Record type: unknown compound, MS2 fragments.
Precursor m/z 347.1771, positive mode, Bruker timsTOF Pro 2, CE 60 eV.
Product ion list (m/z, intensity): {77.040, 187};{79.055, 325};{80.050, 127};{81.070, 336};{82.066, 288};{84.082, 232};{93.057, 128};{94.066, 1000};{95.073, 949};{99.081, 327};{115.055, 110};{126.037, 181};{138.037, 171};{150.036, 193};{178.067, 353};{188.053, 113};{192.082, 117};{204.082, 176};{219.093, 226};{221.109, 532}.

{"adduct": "[M+H]+", "neutral_mass": "346.1693", "fragments": "221.109 C12H14FN2O+, 178.067 C10H9FNO+, 99.081 C6H11O+, 95.073 C6H9N+, 84.082 C5H10N+, 82.066 C5H8N+, 81.070 C6H9+, 79.055 C6H7+", "formula": "C19H23FN2O3", "rdbe": "9", "smiles": "CC1COCCC1C(=O)N1CCC(c2noc3cc(F)ccc23)CC1", "name": "6-fluoro-3-[1-(3-methyloxane-4-carbonyl)piperidin-4-yl]-1,2-benzoxazole"}
